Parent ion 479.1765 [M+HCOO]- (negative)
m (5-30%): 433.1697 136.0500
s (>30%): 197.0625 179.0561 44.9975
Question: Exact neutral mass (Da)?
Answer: 434.1788
Question: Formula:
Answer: C21H27FN4O3S
Question: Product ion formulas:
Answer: 433.1697 C21H26FN4O3S-
Question: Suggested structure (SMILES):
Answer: CC(C)S(=O)(=O)c1ccc(CC(=O)NCC2CCN(c3ncc(F)cn3)CC2)cc1
Question: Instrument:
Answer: Orbitrap ID-X
Question: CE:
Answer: NCE 30%
